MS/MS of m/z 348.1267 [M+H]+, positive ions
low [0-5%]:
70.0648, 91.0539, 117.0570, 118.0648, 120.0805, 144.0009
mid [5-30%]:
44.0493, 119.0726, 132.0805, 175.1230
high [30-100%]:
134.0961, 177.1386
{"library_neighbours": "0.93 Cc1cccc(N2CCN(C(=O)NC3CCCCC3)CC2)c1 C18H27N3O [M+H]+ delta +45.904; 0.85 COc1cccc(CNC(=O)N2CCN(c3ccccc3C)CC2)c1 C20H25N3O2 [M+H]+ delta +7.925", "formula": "C18H19ClFN3O", "precursor_ion": "C18H20ClFN3O+", "smiles": "Cc1ccccc1N1CCN(C(=O)Nc2ccc(F)c(Cl)c2)CC1", "instrument": "Orbitrap ID-X", "collision_energy": "NCE 60"}
